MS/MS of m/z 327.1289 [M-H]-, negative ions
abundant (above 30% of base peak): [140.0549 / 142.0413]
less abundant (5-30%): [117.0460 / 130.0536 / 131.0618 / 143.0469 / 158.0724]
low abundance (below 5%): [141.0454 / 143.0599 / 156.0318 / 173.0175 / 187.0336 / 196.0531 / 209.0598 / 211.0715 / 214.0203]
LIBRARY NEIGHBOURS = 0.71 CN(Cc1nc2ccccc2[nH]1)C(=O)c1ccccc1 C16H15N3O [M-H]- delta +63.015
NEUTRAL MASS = 328.1358
CANDIDATE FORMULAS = C17H20N4OS (+1.2 ppm), C16H25ClN2OS (-4.4 ppm), C14H18F2N4O3 (+4.5 ppm), C18H21N2O2P (+6.4 ppm), C9H19ClF2N8O (+7.1 ppm); 51 CHNOPSFCl formulas within 10 ppm
FORMULA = C17H20N4OS
SMILES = CN(Cc1nc2ccccc2[nH]1)C(=O)c1cnc(C(C)(C)C)s1
INSTRUMENT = Bruker timsTOF Pro 2
COLLISION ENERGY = 60 eV
CCS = 185.9
